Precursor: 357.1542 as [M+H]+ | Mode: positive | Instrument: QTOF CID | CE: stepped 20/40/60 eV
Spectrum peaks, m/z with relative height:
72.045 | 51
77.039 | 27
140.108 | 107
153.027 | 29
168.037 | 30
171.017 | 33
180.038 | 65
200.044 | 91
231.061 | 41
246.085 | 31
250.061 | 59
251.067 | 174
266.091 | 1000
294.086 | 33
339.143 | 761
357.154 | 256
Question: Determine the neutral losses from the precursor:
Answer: H2O (water) to 339.143
Question: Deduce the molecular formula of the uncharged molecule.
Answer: C16H19F3N4O2
Question: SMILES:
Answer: CN(C)C(=O)CC1(O)CCCN(c2nc(C(F)(F)F)ccc2C#N)C1
Question: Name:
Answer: 2-{1-[3-cyano-6-(trifluoromethyl)pyridin-2-yl]-3-hydroxypiperidin-3-yl}-N,N-dimethylacetamide
